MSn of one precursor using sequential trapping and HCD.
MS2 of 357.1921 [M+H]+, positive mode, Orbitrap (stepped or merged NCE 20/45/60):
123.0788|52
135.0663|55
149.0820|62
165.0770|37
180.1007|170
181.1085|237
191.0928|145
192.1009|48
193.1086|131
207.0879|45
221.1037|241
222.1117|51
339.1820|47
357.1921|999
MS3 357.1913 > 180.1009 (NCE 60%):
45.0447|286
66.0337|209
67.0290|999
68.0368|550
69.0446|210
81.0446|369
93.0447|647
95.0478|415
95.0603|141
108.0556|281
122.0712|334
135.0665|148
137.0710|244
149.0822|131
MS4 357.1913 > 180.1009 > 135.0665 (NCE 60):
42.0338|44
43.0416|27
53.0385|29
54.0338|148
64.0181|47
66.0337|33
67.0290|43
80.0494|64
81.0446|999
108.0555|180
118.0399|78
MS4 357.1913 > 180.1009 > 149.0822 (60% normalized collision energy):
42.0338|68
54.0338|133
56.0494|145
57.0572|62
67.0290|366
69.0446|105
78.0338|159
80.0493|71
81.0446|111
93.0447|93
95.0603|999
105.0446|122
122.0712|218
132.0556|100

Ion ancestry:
C19H25N4O3+ -(C9H11N3O)-> C10H14NO2+
1. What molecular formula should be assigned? C19H24N4O3
2. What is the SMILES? c1(N2CCOCC2)cc(NC(=O)COc2ccc(C(C)C)cc2)ncn1
